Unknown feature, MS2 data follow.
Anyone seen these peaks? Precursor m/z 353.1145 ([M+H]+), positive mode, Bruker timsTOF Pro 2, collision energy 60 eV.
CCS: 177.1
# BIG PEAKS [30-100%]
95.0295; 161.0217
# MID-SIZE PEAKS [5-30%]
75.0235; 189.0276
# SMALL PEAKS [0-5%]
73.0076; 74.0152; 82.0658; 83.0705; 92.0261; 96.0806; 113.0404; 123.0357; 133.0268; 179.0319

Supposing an [M+H]+ ion, M works out to 353.1145 - 1.0073 = 352.1072 Da.
10 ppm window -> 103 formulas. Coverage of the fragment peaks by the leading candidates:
C12H13F5N6O +0.4 ppm, 99%
C16H17FN2O6 +0.5 ppm, 99%
C12H14ClFN10 -0.9 ppm, 99%
C14H19F3N2O3S +1.1 ppm, 99%
Equal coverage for C14H19F3N2O3S and C12H13F5N6O in the MS/MS; the formula we report is C14H19F3N2O3S (+1.1 ppm, RDBE 5).
Reading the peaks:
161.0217 C7H4F3O+, loss of C7H16N2O2S
74.0152 C6H2+, loss of C8H18F3N2O3S
Substructure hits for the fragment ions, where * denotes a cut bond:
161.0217 *c1cccc(OC(F)(F)F)c1
74.0152 *c1cccc(*)c1
Matched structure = 1-{1-[3-(trifluoromethoxy)benzenesulfonyl]piperidin-3-yl}ethan-1-amine, C14H19F3N2O3S, CC(N)C1CCCN(S(=O)(=O)c2cccc(OC(F)(F)F)c2)C1
